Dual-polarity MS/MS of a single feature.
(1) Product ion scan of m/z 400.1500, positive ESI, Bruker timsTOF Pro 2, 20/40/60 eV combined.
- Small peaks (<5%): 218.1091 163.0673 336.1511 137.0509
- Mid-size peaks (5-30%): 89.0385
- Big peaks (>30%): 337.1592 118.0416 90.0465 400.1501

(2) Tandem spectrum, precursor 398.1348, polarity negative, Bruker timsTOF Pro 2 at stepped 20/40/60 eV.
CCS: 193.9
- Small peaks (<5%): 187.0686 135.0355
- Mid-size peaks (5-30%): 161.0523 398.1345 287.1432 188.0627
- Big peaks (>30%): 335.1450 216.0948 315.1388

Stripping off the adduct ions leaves 399.1427 from 400.1500 as [M+H]+, 399.1421 from 398.1348 as [M-H]-.
formula: C21H22FN3O2S
fragments: from the [M+H]+ precursor, 337.1592 C20H20FN3O+, 89.0385 C7H5+
smiles: CS(=O)Cc1cccc(C(=O)N2CCC(c3nc4c(F)cccc4[nH]3)CC2)c1
